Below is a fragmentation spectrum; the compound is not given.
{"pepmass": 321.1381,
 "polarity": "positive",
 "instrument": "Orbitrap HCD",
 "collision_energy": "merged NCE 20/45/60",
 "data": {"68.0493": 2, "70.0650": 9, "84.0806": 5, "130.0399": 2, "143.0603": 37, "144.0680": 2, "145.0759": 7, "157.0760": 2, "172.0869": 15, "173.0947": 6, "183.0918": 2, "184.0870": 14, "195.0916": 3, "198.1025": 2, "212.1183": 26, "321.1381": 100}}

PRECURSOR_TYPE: [M+H]+
Enter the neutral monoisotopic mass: 320.1307
The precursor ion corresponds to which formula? C15H21N4O2S+
From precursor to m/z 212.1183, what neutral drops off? C2H7NO2S
Are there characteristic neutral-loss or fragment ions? 70.0650 = pyrrolinium (proline/pyrrolidine immonium)
Molecular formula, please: C15H20N4O2S
SMILES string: Cc1nc2ccccc2nc1N1CCC(N(C)S(C)(=O)=O)C1
Which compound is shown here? N-methyl-N-[1-(3-methylquinoxalin-2-yl)pyrrolidin-3-yl]methanesulfonamide
